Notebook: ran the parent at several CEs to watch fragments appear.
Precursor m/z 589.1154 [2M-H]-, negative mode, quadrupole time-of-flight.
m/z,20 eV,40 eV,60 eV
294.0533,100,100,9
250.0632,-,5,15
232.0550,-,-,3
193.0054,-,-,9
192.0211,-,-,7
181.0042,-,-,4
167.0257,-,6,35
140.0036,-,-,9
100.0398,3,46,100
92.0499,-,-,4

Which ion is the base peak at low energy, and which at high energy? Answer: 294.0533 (C14H13ClNO4-) and 100.0398 (C4H6NO2-), respectively.
Assign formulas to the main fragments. 294.0533 C14H13ClNO4-, 250.0632 C13H13ClNO2-, 100.0398 C4H6NO2-
State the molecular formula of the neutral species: C14H14ClNO4
Propose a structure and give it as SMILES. O=C(NC1(C(=O)O)CC1)C1COc2ccc(Cl)cc2C1
